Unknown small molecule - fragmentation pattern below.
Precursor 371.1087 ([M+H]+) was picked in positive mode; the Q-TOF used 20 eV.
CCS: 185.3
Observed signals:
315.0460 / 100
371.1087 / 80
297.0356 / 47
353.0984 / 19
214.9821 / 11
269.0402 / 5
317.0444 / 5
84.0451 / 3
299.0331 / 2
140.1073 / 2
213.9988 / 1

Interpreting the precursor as [M+H]+ gives M = 371.1087 - 1.0073, i.e. 370.1014 Da.
The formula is C15H23BrN4O2 (+2.7 ppm, RDBE 6).
Fragment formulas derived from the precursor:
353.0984 C15H22BrN4O+, loss of water (H2O)
315.0460 C11H16BrN4O2+, loss of butene (C4H8)
297.0356 C11H14BrN4O+, loss of C4H10O
269.0402 C10H14BrN4+, loss of C5H10O2
214.9821 C7H8BrN2O+, loss of C8H16N2O
Fragments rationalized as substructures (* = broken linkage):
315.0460 *N1CCC(NC(=O)c2nn(C(C)C)cc2Br)C1=O
214.9821 *C(=O)c1nn(C(C)C)cc1Br
Compound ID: 4-bromo-N-(1-tert-butyl-2-oxopyrrolidin-3-yl)-1-(propan-2-yl)-1H-pyrazole-3-carboxamide; molecular formula C15H23BrN4O2; SMILES CC(C)n1cc(Br)c(C(=O)NC2CCN(C(C)(C)C)C2=O)n1
A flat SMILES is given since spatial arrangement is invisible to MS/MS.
